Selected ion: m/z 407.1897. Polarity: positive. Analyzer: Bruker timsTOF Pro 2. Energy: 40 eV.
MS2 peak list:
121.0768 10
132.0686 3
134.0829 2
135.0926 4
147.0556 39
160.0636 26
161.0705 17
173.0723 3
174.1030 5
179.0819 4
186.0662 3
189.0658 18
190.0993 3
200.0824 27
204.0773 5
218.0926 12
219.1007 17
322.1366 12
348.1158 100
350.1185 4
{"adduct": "[M+H]+", "neutral_mass": "406.1816", "precursor_ion": "C20H25F2N4O3+", "fragments": "348.1158 C17H16F2N3O3+, 322.1366 C16H18F2N3O2+, 218.0926 C11H12N3O2+, 200.0824 C11H10N3O+, 189.0658 C10H9N2O2+, 161.0705 C9H9N2O+, 160.0636 C9H8N2O+, 147.0556 C8H7N2O+", "formula": "C20H24F2N4O3", "rdbe": "10", "groups": "amide; benzene ring; pyrazole; aryl fluoride", "smiles": "CC(C)NC(=O)c1cnn2c1CC(CNC(=O)COc1ccc(F)cc1F)CC2"}
